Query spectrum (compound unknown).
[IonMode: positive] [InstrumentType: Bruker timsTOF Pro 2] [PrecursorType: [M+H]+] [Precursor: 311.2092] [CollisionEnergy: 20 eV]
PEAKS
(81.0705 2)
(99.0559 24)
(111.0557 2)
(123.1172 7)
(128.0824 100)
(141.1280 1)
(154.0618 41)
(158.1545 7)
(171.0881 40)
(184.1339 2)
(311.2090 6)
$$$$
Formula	C15H26N4O3
Smiles	Cc1noc(CCNC(=O)NC(C)(CO)C2CCCCC2)n1
